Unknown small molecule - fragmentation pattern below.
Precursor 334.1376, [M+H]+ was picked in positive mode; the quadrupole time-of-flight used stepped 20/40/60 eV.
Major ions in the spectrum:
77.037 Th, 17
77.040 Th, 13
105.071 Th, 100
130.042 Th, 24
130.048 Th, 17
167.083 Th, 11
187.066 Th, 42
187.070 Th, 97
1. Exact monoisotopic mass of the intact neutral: 333.1289
2. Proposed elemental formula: C17H17F2N3O2
3. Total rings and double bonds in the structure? 10
4. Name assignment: N-(3,4-difluorophenyl)-2-({[(4-methylphenyl)methyl]carbamoyl}amino)acetamide
5. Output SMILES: Cc1ccc(CNC(=O)NCC(=O)Nc2ccc(F)c(F)c2)cc1
